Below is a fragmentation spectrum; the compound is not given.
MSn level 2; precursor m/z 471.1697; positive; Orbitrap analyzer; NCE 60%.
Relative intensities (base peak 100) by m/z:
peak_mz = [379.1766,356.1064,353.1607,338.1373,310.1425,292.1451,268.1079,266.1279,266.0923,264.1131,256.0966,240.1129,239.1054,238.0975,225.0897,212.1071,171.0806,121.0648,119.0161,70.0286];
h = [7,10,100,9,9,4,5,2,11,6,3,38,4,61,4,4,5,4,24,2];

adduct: [M+H]+
formula: C23H26N4O5S
smiles: COc1ccc(-c2cc(C(=O)N3CCOCC3)c3c(C)nn(C4CCS(=O)(=O)C4)c3n2)cc1
